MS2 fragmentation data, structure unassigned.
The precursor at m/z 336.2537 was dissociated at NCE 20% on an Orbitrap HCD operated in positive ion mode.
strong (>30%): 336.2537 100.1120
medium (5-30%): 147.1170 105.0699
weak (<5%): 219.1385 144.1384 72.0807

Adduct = [M+H]+
Formula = C20H33NO3
Smiles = CCN(CC)CCOCCOC(=O)C(CC)(CC)c1ccccc1
Name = Oxeladin
